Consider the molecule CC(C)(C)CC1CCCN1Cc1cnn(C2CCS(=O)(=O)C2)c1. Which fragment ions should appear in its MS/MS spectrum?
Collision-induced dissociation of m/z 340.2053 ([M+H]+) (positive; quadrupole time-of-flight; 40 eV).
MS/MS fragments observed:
BIG PEAKS (over 30%): 81.045 [C4H5N2+] 199.054. MID-SIZE PEAKS (5 to 30%): 201.051. SMALL PEAKS (up to 5%): 140.144 [C9H18N+].
